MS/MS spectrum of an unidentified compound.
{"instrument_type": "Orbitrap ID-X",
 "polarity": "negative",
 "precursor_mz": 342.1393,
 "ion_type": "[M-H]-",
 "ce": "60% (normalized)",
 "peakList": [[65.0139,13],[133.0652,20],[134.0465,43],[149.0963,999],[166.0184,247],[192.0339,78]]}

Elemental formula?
C17H21N5OS
SMILES:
c1(N)ncnc2nc(SCCOc3cc(C)ccc3C(C)C)[nH]c12
